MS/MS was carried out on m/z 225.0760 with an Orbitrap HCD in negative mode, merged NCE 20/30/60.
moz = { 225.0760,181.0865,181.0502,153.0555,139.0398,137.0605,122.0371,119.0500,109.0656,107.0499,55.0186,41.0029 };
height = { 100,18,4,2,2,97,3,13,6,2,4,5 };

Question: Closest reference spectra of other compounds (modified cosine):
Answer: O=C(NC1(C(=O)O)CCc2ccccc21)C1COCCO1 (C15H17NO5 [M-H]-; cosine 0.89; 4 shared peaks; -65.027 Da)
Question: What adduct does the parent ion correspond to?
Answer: [M-H]-
Question: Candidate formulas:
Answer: C12H15FOS (+2.3 ppm), C11H14O5 (-3.7 ppm), C7H10F4N4 (-3.9 ppm); 5 CHNOPSFCl formulas within 5 ppm
Question: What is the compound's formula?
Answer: C11H14O5
Question: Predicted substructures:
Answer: alcohol
Question: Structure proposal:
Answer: Cc1c(O)c2c(oc1=O)C(C)(O)C(C)OC2
Question: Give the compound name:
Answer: 4,8-Dihydroxy-3,7,8-trimethyl-5,7-dihydropyrano(4,3-b)pyran-2-one
